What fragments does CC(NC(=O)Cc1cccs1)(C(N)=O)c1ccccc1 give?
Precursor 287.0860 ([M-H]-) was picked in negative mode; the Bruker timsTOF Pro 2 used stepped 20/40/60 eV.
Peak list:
94.996,3%;
96.004,16%;
97.012,41%;
122.990,4%;
139.010,12%;
244.080,100%
CCS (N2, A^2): 167.0
